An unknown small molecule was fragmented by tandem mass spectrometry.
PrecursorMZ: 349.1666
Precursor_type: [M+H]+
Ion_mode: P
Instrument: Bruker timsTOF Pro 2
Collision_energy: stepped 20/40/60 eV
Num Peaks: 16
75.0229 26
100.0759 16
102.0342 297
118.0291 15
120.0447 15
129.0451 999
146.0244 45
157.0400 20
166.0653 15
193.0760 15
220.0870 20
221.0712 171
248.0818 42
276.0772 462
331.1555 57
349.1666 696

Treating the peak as [M+H]+ leaves a neutral of 349.1666 - 1.0073 = 348.1593 Da.
Mass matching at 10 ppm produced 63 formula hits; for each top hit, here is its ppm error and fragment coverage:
C13H20N10S 0.0 ppm, 84%
C17H21FN4O3 -1.3 ppm, 65%
C20H20N4O2 +2.0 ppm, 100%
C15H21ClN8 +4.5 ppm, 90%
C13H17FN10O +6.4 ppm, 75%
Evidence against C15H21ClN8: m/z 331.1555 is matched only by C20H19N4O+ from C20H20N4O2.
Record: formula C20H20N4O2; mass accuracy +2.0 ppm; RDBE 13; chosen by fragment support.
What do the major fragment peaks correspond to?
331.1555 C20H19N4O+, loss of water (H2O)
276.0772 C16H10N3O2+, loss of diethylamine (C4H11N)
248.0818 C15H10N3O+, loss of C5H11NO
146.0244 C8H4NO2+, loss of C12H17N3
129.0451 C8H5N2+, loss of C12H16N2O2
102.0342 C7H4N+, loss of C13H17N3O2
These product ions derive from CCN(CC)C(=O)c1cccc(NC(=O)c2cnc3ccccc3n2)c1, molecular formula C20H20N4O2.
